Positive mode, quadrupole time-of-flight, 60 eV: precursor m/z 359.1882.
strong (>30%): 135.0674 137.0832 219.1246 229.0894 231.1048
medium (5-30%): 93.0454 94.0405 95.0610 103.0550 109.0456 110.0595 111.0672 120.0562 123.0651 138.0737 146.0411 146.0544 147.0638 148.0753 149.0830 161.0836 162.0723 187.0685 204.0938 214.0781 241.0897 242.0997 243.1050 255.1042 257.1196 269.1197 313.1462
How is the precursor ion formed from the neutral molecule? [M+H]+
What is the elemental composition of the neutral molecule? C19H23FN4O2
Does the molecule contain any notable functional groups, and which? aniline nitrogen, benzene ring, morpholine, pyrimidine, aryl fluoride
Can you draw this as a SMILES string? Fc1ccc(C2CN(c3nccc(NC4CCCOC4)n3)CCO2)cc1
